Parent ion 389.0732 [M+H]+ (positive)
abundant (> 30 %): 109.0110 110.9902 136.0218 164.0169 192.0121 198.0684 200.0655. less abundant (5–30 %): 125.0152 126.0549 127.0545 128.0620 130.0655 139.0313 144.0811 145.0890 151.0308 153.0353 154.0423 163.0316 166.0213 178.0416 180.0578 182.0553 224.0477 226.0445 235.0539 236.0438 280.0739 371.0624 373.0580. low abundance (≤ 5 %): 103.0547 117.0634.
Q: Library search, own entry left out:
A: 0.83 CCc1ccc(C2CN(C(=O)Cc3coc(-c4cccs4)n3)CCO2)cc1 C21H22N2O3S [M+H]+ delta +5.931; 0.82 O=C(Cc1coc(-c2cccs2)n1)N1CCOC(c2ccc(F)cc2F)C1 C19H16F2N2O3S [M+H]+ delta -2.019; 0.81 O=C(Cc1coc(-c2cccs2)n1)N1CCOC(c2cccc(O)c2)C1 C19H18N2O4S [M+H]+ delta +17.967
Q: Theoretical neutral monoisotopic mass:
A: 388.0648
Q: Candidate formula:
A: C19H17ClN2O3S
Q: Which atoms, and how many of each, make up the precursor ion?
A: C19H18ClN2O3S+
Q: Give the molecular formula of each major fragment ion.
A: 371.0624 C19H16ClN2O2S+; 224.0477 C11H11ClNO2+; 198.0684 C10H13ClNO+; 192.0121 C9H6NO2S+; 180.0578 C10H11ClN+; 164.0169 C8H6NOS+; 145.0890 C10H11N+; 136.0218 C7H6NS+
Q: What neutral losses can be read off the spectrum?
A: H2O (water) to 371.0624
Q: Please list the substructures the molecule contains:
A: amide; benzene ring; morpholine; thiophene; aryl chloride
Q: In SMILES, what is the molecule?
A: O=C(Cc1coc(-c2cccs2)n1)N1CCOC(c2cccc(Cl)c2)C1
Q: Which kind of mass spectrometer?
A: Bruker timsTOF Pro 2
Q: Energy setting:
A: 40 eV
Q: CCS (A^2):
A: 192.1
